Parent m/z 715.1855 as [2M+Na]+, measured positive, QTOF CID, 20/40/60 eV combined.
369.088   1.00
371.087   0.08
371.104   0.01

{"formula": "C17H18N2O4S"}
